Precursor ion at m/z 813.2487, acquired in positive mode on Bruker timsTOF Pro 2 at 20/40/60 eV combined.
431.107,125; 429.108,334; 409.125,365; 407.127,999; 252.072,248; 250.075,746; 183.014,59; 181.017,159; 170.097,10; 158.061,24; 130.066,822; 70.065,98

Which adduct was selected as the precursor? [2M+H]+
Molecular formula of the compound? C22H19ClN4O2
Top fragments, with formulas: 407.127 C22H20ClN4O2+, 250.075 C12H13ClN3O+, 181.017 C8H6ClN2O+, 130.066 C9H8N+, 70.065 C4H8N+
RDBE: 15
Predicted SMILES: O=C(Cc1c[nH]c2ccccc12)N(Cc1nnc(-c2ccccc2Cl)o1)C1CC1
Exam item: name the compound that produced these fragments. N-{[5-(2-chlorophenyl)-1,3,4-oxadiazol-2-yl]methyl}-N-cyclopropyl-2-(1H-indol-3-yl)acetamide
